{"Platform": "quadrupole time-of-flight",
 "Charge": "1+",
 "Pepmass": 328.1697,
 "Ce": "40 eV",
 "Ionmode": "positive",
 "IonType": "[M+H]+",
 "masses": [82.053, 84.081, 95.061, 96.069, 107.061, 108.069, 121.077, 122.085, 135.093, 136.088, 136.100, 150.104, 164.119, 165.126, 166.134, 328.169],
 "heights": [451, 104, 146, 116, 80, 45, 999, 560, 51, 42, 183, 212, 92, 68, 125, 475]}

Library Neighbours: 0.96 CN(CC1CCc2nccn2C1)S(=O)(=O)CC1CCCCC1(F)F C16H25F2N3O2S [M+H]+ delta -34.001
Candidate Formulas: C15H22F5NO (+0.8 ppm), C15H25N3O3S (+2.3 ppm), C17H26ClNO3 (+7.0 ppm); 35 CHNOPSFCl formulas within 10 ppm
Formula: C15H25N3O3S
Groups: sulfonamide, imidazole
Smiles: CN(CC1CCc2nccn2C1)S(=O)(=O)CCC1CCCO1
